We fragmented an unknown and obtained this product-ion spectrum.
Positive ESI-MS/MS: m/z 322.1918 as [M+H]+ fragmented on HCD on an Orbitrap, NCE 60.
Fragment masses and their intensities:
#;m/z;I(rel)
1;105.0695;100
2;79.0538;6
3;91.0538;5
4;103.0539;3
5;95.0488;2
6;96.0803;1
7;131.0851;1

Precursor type [M+H]+; M(neutral) = 322.1918 - 1.0073 = 321.1845 Da.
For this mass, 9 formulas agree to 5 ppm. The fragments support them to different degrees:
C20H23N3O +1.3 ppm, 100%
C17H24FN3O2 -2.3 ppm, 100%
C10H21F2N9O +2.5 ppm, 96%
C18H28NO2P -3.9 ppm, 100%
C19H28ClNO -4.4 ppm, 100%
Result: C20H23N3O (+1.3 ppm, RDBE 11). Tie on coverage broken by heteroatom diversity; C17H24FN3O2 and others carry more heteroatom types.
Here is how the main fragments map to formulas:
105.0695 C8H9+, loss of C12H15N3O
103.0539 C8H7+, loss of C12H17N3O
91.0538 C7H7+, loss of C13H17N3O; benzyl/tropylium
79.0538 C6H7+, loss of C14H17N3O
Match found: C20H23N3O / Cc1ccccc1CN1CCCC(COc2cc(C#N)ccn2)C1
A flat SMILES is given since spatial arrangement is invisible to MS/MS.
